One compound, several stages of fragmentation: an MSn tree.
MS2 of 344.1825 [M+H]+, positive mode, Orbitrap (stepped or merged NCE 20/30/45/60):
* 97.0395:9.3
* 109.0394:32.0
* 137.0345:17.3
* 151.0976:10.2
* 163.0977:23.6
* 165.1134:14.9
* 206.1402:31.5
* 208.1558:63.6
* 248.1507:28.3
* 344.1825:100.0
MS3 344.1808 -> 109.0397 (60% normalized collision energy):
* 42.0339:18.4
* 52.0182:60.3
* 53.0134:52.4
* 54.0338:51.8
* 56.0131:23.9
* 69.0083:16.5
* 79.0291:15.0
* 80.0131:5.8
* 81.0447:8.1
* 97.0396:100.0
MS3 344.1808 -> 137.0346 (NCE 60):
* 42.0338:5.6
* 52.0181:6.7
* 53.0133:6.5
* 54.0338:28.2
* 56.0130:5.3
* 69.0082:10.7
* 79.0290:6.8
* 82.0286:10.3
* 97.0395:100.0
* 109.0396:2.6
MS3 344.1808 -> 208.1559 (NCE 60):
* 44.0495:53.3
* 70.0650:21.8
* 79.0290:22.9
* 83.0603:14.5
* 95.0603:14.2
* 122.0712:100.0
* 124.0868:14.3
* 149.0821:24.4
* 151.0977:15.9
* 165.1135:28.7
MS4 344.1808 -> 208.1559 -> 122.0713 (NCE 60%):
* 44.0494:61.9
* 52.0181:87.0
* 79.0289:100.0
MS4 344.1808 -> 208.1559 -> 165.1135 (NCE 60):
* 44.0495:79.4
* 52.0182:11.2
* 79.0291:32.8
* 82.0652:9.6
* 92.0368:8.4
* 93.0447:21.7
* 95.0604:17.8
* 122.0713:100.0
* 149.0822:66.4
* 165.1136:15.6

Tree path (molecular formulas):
C16H22N7O2+ -(C11H17N5O)-> C5H5N2O+
C16H22N7O2+ -(C10H17N5)-> C6H5N2O2+
C16H22N7O2+ -(C6H4N2O2)-> C10H18N5+ -(C4H10N2)-> C6H8N3+
C16H22N7O2+ -(C6H4N2O2)-> C10H18N5+ -(C2H5N)-> C8H13N4+
formula: C16H21N7O2
smiles: CN(C)c1ccc(N2CCN(C(=O)COc3ncccn3)CC2)nn1
